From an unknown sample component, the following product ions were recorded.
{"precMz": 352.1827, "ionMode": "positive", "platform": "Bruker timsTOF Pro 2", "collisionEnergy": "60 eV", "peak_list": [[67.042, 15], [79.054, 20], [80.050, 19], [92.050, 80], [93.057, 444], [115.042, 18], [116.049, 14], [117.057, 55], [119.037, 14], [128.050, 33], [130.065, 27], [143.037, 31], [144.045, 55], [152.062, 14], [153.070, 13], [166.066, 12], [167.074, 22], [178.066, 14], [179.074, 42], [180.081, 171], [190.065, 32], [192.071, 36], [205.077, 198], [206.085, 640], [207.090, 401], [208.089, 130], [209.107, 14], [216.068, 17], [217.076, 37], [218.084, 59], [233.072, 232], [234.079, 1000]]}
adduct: [M+H]+
neutral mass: 351.1747
precursor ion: C21H23FN3O+
fragments: 234.079 C15H10N2O+; 207.090 C14H11N2+; 93.057 C6H7N+
formula: C21H22FN3O
rdbe: 12
groups: amide, benzene ring, pyridine, indole
smiles: O=C(NCCC1(F)CCC1)c1cc2ccccc2n1Cc1ccncc1
